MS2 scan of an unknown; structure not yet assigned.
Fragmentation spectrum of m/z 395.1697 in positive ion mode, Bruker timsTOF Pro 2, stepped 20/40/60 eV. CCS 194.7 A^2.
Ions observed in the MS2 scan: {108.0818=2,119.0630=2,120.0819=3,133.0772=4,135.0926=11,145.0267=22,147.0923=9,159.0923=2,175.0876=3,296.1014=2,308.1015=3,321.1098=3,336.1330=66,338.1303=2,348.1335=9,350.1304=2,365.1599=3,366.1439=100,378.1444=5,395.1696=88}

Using [M+H]+, the arithmetic 395.1697 - 1.0073 gives 394.1624 Da for M.
Got 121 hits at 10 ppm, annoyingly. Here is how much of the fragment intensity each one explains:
C15H23N8O3P -1.6 ppm, 96%
C19H21F3N4O2 +1.9 ppm, 98%
C17H18N10O2 +2.5 ppm, 96%
Formula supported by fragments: C19H21F3N4O2, +1.9 ppm, RDBE 10.
Breaking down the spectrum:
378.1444 C19H19F3N3O2+, loss of ammonia (H3N)
366.1439 C18H19F3N3O2+, loss of CH3N
365.1599 C18H20F3N4O+, loss of formaldehyde (CH2O)
348.1335 C18H17F3N3O+, loss of CH5NO
336.1330 C17H17F3N3O+, loss of C2H5NO
145.0267 C7H4F3+, loss of C12H18N4O2
The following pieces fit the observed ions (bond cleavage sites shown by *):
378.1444 *CCc1c(C2(*)CCOCC2)ncn1CC(=O)NCc1c(F)cc(F)cc1F
366.1439 *Cc1c(C2(*)CCOCC2)ncn1CC(=O)NCc1c(F)cc(F)cc1F
145.0267 *Cc1c(F)cc(F)cc1F
Match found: C19H21F3N4O2 / C1COCCC12NCCc1c2ncn1CC(=O)NCc1c(F)cc(F)cc1F
